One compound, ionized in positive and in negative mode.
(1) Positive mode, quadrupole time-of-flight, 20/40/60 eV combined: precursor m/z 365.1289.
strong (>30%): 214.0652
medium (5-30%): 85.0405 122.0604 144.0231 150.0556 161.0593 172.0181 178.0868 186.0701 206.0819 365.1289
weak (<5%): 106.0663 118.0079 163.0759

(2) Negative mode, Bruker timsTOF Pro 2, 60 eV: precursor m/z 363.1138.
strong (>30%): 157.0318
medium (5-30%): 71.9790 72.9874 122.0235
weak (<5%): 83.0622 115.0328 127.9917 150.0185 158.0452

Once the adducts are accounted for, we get 364.1216 from 365.1289 as [M+H]+; 364.1211 from 363.1138 as [M-H]-.
Which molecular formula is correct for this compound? C16H20N4O4S
Write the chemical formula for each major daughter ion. from the [M+H]+ precursor, 206.0819 C11H12NO3+, 186.0701 C7H12N3OS+, 178.0868 C10H12NO2+, 144.0231 C4H6N3OS+, 122.0604 C7H8NO+
Write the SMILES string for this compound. CCCn1c(O)nnc1SC(C)C(=O)Nc1ccc2c(c1)OCCO2
